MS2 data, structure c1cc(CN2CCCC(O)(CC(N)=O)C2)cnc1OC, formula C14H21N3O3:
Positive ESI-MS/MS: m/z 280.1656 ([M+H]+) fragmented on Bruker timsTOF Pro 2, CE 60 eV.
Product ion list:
{"MZ": [77.0395,78.0349,79.0185,92.0499,93.0582,94.0659,107.0376,122.0610], "height": [4,11,2,10,23,77,3,100], "label": ["C6H5+","C5H4N+","C5H3O+","C6H6N+","C6H7N+","C6H8N+","C6H5NO+","C7H8NO+"]}
